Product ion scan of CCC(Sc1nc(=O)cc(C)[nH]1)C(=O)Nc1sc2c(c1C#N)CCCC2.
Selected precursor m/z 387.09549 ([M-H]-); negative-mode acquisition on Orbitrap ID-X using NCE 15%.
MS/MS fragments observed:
intense, above 30% of base peak	209.03801 177.04826
moderate, 5-30%	387.09488 285.08008
faint, below 5%	150.03795
